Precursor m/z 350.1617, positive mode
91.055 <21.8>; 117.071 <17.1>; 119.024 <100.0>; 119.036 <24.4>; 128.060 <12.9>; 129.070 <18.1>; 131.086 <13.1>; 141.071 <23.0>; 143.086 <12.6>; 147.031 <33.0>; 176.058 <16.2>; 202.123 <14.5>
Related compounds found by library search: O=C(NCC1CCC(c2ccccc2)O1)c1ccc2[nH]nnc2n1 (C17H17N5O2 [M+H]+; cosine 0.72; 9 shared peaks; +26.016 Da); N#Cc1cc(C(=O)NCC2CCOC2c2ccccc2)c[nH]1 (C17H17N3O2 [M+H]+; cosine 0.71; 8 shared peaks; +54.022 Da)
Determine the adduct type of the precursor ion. [M+H]+
Formula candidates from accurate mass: C19H19N5O2 (+1.6 ppm), C17H24N3O3P (-3.2 ppm), C9H26ClFN7O2P (-4.0 ppm), C15H25ClFN3O3 (-6.9 ppm), C8H25ClFN9OS (-8.9 ppm); 55 CHNOPSFCl formulas within 10 ppm
State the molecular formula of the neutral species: C19H19N5O2
Which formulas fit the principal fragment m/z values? 202.123 C13H16NO+; 176.058 C7H6N5O+; 147.031 C6H3N4O+; 141.071 C11H9+; 129.070 C10H9+; 119.036 C5H3N4+; 117.071 C9H9+; 91.055 C7H7+
Give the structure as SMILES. O=C(c1ccc2[nH]nnc2n1)N1CC(c2ccccc2)C2COCCC21
Instrument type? Bruker timsTOF Pro 2
CE: 40 eV
Collision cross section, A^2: 186.8
